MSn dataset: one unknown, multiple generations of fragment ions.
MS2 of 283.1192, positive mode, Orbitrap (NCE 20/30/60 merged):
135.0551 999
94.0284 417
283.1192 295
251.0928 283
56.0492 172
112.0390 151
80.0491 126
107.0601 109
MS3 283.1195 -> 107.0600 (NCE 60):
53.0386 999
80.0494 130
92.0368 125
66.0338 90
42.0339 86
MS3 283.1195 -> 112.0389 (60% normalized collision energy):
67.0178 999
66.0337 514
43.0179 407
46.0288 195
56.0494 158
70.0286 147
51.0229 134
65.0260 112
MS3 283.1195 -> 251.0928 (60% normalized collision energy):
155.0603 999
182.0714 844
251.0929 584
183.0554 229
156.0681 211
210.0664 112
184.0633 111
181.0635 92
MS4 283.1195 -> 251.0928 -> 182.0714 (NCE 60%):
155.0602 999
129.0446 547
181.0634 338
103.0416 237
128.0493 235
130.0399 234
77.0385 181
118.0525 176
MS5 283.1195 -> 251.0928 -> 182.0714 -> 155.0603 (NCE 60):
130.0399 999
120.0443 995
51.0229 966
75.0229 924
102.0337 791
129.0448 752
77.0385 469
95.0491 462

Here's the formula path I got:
C15H15N4O2+ -(C9H8N2O2)-> C6H7N2+
C15H15N4O2+ -(CH4O)-> C14H11N4O+
adduct: [M+H]+
formula: C15H14N4O2
smiles: COc1ccccc1-c1noc(-c2cnc(C)nc2C)n1
